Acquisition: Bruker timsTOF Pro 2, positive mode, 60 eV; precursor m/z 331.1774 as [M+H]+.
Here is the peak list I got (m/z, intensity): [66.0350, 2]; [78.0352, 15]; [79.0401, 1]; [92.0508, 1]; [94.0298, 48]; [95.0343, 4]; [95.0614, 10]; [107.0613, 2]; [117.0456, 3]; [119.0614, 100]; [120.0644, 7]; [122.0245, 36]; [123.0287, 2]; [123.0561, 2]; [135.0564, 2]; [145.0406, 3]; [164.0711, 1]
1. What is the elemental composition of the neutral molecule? C17H22N4O3
2. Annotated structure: O(c1cc(C(=O)N2CC(OC)CC2c2ncc[nH]2)ccn1)C(C)C
3. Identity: 4-[(4R)-2-(1H-imidazol-2-yl)-4-methoxypyrrolidine-1-carbonyl]-2-(propan-2-yloxy)pyridine
